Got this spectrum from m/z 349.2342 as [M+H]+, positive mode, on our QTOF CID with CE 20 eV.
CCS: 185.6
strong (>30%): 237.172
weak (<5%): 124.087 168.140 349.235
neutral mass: 348.2274
candidate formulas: C17H36N2OS2 (+0.1 ppm), C17H28N6O2 (-1.3 ppm), C14H29FN6O3 (-4.6 ppm), C17H30F6 (+5.0 ppm); 20 CHNOPSFCl formulas within 10 ppm
formula: C17H28N6O2
fragments: 237.172 C12H21N4O+; 168.140 C10H18NO+; 124.087 C6H10N3+
smiles: CC(CCn1cncn1)NC(c1nc(C(C)C)no1)C1CCOCC1
